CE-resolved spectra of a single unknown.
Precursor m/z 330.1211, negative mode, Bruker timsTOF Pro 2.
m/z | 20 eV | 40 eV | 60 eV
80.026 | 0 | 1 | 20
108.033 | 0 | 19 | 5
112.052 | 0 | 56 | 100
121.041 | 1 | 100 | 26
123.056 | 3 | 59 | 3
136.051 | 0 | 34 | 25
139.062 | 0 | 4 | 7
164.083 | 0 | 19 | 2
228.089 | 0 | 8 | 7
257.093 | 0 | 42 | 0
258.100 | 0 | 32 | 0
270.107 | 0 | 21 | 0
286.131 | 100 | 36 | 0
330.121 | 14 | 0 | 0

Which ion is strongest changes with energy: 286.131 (C14H16N5O2-) at the low end, 112.052 (C4H6N3O-) at the high end.
Q: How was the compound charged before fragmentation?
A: [M-H]-
Q: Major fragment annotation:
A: 286.131 C14H16N5O2-; 258.100 C12H12N5O2-; 164.083 C8H10N3O-; 136.051 C6H6N3O-; 123.056 C6H7N2O-; 121.041 C6H5N2O-; 112.052 C4H6N3O-; 80.026 C3H2N3-
Q: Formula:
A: C15H17N5O4
Q: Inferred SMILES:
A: COCc1nc2n(n1)CCCC2NC(=O)c1ccc(C(=O)O)cn1
Q: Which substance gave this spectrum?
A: 6-{[2-(methoxymethyl)-5H,6H,7H,8H-[1,2,4]triazolo[1,5-a]pyridin-8-yl]carbamoyl}pyridine-3-carboxylic acid
